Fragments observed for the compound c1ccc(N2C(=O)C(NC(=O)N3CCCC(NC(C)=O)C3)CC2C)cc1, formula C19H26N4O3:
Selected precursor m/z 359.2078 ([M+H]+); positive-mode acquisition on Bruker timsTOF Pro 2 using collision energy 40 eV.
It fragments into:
# W, <5%
101.108, 118.066, 128.071, 132.045, 175.051
# M, 5-30%
120.082, 126.092, 146.097, 189.103
# S, >30%
84.082, 127.088, 143.118, 169.098, 174.092, 217.098
Ion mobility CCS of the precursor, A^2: 185.7
